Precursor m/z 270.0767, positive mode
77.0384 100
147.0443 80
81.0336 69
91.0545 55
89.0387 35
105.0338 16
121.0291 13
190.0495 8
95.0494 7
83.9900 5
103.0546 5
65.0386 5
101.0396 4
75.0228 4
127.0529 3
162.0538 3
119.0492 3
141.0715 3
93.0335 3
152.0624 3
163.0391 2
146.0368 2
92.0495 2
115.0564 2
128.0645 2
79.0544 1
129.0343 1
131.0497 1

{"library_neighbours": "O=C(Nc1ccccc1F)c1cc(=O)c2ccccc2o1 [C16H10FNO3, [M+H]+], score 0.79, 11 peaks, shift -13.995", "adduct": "[M+H]+", "formula": "C15H11NO4", "fragments": "147.0443 C9H7O2+, 81.0336 C5H5O+, 77.0384 C6H5+", "diagnostic_ions": "77.0384 = phenyl", "rdbe": "11", "smiles": "O=C(NCc1ccco1)c1cc(=O)c2ccccc2o1", "instrument": "Bruker timsTOF Pro 2", "collision_energy": "60 eV", "ccs": "162.4"}
